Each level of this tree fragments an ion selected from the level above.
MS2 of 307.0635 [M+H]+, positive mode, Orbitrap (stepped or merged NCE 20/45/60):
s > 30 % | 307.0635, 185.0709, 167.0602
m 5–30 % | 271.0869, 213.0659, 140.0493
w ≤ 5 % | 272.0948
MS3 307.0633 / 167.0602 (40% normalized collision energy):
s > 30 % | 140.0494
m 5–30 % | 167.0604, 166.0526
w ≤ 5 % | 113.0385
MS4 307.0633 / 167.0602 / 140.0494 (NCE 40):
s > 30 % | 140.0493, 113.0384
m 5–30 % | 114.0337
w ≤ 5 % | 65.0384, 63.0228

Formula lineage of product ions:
C18H12ClN2O+, minus C7H5ClO gives C11H7N2+, minus CHN gives C10H6N+
Formula: C18H11ClN2O
Smiles: O=C(c1ccccc1Cl)c1nccc2c1[nH]c1ccccc12
